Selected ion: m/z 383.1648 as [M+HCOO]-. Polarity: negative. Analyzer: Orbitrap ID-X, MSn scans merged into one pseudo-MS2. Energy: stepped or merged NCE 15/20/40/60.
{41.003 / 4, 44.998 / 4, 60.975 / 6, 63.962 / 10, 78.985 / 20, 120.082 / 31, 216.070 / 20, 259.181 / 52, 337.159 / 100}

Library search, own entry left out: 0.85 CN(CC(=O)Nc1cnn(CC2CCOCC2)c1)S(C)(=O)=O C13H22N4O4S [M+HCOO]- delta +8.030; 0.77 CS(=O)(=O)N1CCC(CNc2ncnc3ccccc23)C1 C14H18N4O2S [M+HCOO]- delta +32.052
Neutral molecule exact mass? 338.1664
Elemental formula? C17H26N2O3S
Give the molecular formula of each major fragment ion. 337.159 C17H25N2O3S-; 259.181 C16H23N2O-; 120.082 C8H10N-
Functional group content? amide; sulfonamide; benzene ring
Report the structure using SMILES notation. Cc1ccc(C)cc1NC(=O)CN(C1CCCCC1)S(C)(=O)=O
